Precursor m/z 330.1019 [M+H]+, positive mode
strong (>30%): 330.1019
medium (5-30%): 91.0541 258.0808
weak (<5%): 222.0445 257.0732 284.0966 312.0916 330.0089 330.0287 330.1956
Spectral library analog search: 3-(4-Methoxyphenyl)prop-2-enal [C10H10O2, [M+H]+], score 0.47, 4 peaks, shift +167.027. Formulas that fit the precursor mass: C15H15N5O2S (-0.1 ppm), C11H20FNO7S (+0.5 ppm), C13H17FN3O4P (+1.7 ppm), C12H22ClFNO4P (-3.9 ppm), C10H15F4N5OS (+3.9 ppm); 29 CHNOPSFCl formulas within 5 ppm. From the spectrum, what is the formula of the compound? C15H15N5O2S. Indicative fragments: 91.0541 = benzyl/tropylium. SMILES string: S(c1nc2c(N)ncnc2n1Cc1ccccc1)C(C)C(=O)O. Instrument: Orbitrap ID-X. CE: 20% (normalized).
